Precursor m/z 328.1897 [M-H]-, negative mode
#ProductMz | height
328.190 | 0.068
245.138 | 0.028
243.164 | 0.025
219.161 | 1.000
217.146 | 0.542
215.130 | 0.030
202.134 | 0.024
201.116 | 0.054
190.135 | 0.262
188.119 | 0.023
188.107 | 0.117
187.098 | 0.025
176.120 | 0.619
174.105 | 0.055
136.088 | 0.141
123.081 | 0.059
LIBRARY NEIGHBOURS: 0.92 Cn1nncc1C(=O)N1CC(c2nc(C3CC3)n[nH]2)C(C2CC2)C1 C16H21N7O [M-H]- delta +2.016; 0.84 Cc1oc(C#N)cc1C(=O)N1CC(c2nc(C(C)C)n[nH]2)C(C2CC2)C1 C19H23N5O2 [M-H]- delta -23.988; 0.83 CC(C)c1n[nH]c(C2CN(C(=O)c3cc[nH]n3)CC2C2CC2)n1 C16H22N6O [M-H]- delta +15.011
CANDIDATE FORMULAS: C16H23N7O (+1.7 ppm), C13H24FN7O2 (-1.7 ppm), C15H27F4NO2 (-2.5 ppm), C12H29ClFN5O2 (-7.3 ppm), C18H32ClNS (+7.8 ppm); 24 CHNOPSFCl formulas within 10 ppm
FORMULA: C16H23N7O
SMILES: CC(C)c1n[nH]c(C2CN(C(=O)c3cnnn3C)CC2C2CC2)n1
INSTRUMENT: Bruker timsTOF Pro 2
COLLISION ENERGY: 40 eV
CCS: 192.6
